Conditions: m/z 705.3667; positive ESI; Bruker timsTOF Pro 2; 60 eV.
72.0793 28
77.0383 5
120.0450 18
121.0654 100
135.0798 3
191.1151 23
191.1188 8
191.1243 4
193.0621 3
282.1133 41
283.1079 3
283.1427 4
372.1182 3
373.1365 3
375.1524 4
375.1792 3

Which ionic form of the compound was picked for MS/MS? [2M+H]+. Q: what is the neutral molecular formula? C21H24N2O3. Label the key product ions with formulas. 282.1133 C17H16NO3+; 121.0654 C8H9O+; 72.0793 C4H10N+. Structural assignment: COc1ccc(CCC(=O)Nc2ccccc2C(=O)N2CCCC2)cc1. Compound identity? 3-(4-methoxyphenyl)-N-[2-(pyrrolidine-1-carbonyl)phenyl]propanamide.
